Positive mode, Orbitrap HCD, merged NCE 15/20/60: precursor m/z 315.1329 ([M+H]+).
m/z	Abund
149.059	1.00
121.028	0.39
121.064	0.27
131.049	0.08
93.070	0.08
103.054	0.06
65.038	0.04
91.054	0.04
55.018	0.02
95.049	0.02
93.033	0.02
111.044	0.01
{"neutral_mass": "314.1267", "precursor_ion": "C17H19N2O4+", "fragments": "149.059 C9H9O2+, 121.064 C8H9O+, 121.028 C7H5O2+", "formula": "C17H18N2O4", "smiles": "CCOc1ccccc1C(=O)NN1C(=O)C2CC=CCC2C1=O"}
